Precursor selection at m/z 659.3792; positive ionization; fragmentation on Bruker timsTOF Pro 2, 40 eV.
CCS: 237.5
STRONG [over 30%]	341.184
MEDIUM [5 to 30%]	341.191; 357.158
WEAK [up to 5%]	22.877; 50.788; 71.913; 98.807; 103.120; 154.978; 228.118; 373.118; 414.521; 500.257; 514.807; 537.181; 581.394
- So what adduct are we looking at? [2M+Na]+
- neutral_monoisotopic_mass: 318.1943
- Elemental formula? C18H26N2O3
- Best-matching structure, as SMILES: CC(c1ccccc1)N(C)C(=O)CN(C)C(=O)C1CCCOC1
